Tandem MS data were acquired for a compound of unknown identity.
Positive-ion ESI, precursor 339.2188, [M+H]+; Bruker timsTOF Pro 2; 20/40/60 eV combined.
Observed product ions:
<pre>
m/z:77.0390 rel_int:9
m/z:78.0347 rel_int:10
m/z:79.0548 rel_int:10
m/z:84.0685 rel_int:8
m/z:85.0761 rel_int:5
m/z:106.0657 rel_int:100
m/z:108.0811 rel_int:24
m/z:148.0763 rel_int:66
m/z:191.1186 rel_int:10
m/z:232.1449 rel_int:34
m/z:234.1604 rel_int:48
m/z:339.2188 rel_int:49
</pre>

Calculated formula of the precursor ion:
C20H27N4O+
Major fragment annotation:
234.1604 C13H20N3O+, 232.1449 C13H18N3O+, 148.0763 C9H10NO+, 108.0811 C7H10N+, 106.0657 C7H8N+
What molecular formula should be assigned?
C20H26N4O
IHD?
10
Structure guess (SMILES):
CC(=O)Nc1cccc(CN2CCN(C(C)c3cccnc3)CC2)c1
Library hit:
N-[3-({4-[1-(pyridin-3-yl)ethyl]piperazin-1-yl}methyl)phenyl]acetamide
